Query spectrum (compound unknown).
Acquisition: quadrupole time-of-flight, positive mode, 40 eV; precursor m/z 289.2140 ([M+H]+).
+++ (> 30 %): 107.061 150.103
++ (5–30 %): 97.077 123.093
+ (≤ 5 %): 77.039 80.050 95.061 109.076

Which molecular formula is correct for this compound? C15H24N6. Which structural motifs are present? secondary amine, tertiary amine, imidazole, pyrazole. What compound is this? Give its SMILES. CCn1ccnc1C(C)NCc1cnn2c1CN(C)CC2. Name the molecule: [1-(1-ethyl-1H-imidazol-2-yl)ethyl]({5-methyl-4H,5H,6H,7H-pyrazolo[1,5-a]pyrazin-3-yl}methyl)amine.
